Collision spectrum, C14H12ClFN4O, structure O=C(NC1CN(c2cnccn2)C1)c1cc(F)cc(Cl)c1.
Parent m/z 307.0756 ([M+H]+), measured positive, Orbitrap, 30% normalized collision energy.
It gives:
abundant [> 30 %]: 134.071 [C7H8N3+]
less abundant [5–30 %]: 108.055 [C5H6N3+], 156.985 [C7H3ClFO+], 307.075 [C14H13ClFN4O+]
low abundance [≤ 5 %]: 96.055 [C4H6N3+], 107.060 [C6H7N2+], 152.082, 289.065 [C14H11ClFN4+]
